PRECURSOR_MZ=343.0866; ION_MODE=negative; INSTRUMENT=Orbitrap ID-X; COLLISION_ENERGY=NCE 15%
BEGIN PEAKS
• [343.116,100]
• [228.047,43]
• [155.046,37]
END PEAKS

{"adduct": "[M+Cl]-", "neutral_mass": "308.1172", "formula": "C15H17FN2O4", "precursor_ion": "C15H17ClFN2O4-", "groups": "amide, imide, methoxy, benzene ring, aryl fluoride", "smiles": "COC(CNC(=O)CN1C(=O)CCC1=O)c1cccc(F)c1"}
